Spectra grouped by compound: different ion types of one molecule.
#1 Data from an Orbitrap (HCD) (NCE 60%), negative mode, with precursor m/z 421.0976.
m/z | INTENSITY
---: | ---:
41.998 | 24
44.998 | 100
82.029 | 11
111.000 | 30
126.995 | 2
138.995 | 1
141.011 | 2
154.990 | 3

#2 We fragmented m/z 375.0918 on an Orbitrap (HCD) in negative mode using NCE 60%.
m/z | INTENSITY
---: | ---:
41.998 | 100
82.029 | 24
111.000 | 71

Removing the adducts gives 376.0994 from 421.0976 as [M+HCOO]-, 376.0991 from 375.0918 as [M-H]-.
{"formula": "C19H18ClFN2O3", "fragments": "from the [M-H]- precursor, 82.029 C4H4NO-; 41.998 CNO-", "smiles": "COc1ccc(Cl)cc1C(=O)NCC1CC(=O)N(c2ccc(F)cc2)C1"}
